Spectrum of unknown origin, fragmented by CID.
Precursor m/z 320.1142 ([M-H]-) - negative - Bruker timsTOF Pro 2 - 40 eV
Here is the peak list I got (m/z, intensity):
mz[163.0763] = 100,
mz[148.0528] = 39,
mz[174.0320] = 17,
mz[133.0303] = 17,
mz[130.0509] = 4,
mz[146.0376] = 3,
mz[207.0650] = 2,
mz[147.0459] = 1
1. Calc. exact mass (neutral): 321.1212
2. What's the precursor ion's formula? C16H18NO6-
3. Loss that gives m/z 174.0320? C6H12NO3
4. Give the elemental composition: C16H19NO6
5. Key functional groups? carboxylic acid; amide; methoxy; benzene ring; morpholine
6. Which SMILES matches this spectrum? COc1ccc2c(c1)OCC(C(=O)N1CCOCC1C(=O)O)C2
